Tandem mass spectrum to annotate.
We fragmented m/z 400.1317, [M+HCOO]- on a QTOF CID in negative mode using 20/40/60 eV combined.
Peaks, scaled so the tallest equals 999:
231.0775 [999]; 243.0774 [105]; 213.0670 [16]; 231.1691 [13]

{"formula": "C19H18FN3O3", "groups": "amide, lactam, benzene ring, aryl fluoride", "name": "N-[(3-carbamoylphenyl)methyl]-1-(2-fluorophenyl)-5-oxopyrrolidine-3-carboxamide", "smiles": "C1(C(=O)NCc2cccc(C(N)=O)c2)CC(=O)N(c2ccccc2F)C1"}
